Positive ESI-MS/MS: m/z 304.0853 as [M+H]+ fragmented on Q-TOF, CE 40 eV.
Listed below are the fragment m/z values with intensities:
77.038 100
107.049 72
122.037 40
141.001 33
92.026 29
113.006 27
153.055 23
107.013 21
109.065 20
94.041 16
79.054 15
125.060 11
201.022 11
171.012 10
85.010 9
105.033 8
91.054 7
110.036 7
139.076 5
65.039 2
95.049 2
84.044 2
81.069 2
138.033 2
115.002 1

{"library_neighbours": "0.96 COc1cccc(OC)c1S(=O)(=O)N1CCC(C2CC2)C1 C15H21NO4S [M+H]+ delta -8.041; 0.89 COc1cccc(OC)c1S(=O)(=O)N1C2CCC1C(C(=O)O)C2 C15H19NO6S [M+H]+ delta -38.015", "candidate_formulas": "C12H17NO6S (+1.2 ppm), C9H15F2NO8 (+4.8 ppm), C8H19ClFN5S2 (+8.5 ppm); 51 CHNOPSFCl formulas within 10 ppm", "formula": "C12H17NO6S", "fragments": "122.037 C7H6O2+, 107.049 C7H7O+, 77.038 C6H5+", "diagnostic_ions": "77.038 = phenyl", "groups": "carboxylic acid, methoxy, sulfonamide, benzene ring", "smiles": "COc1cccc(OC)c1S(=O)(=O)N(C)CCC(=O)O"}
